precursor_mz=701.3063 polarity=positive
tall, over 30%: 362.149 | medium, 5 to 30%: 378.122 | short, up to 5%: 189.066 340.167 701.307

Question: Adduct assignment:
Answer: [2M+Na]+
Question: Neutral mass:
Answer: 339.1583
Question: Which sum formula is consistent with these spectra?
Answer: C19H21N3O3
Question: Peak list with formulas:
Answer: 362.149 C19H21N3NaO3+
Question: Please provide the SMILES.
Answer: CCCOc1ccccc1NC(=O)Cn1c(C)cc(C)c(C#N)c1=O
Question: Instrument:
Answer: Bruker timsTOF Pro 2
Question: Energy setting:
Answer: 20 eV
Question: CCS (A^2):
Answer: 246.7
